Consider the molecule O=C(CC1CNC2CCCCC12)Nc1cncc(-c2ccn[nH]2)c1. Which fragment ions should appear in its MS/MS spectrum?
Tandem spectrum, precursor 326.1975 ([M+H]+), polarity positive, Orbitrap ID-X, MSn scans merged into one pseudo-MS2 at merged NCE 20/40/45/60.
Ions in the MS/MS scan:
mz: 161.0822 i: 100 | mz: 326.1977 i: 72 | mz: 187.0615 i: 14 | mz: 297.1713 i: 13 | mz: 133.0760 i: 13 | mz: 309.1712 i: 10 | mz: 79.0542 i: 10 | mz: 106.0651 i: 10 | mz: 132.0681 i: 9 | mz: 89.0385 i: 8 | mz: 107.0855 i: 7 | mz: 67.0542 i: 7 | mz: 162.0662 i: 7 | mz: 144.0557 i: 6 | mz: 81.0698 i: 6 | mz: 95.0491 i: 6
